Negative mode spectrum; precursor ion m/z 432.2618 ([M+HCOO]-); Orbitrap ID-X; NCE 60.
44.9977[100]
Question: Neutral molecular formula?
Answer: C21H33N5O2
Question: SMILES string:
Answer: Cc1nc(CN2CCC(CNC(=O)c3cn(C)nc3C(C)(C)C)CC2)oc1C
